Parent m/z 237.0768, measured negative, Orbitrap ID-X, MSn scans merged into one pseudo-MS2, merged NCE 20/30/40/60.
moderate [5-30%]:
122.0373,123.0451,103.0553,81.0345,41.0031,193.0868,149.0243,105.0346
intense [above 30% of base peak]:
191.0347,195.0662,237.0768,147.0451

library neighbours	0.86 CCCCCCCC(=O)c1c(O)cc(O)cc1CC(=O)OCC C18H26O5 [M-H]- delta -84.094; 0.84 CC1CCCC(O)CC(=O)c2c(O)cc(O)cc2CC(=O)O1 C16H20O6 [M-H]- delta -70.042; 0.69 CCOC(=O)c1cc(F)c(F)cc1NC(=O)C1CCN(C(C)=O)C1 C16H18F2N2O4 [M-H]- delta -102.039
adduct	[M-H]-
formula	C12H14O5
fragments	195.0662 C10H11O4-, 191.0347 C10H7O4-, 147.0451 C9H7O2-
rdbe	6
class	Organic oxygen compounds / Organooxygen compounds
np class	Polyketides; Aromatic polyketides
smiles	CCOC(=O)Cc1cc(O)cc(O)c1C(C)=O
name	Curvulin
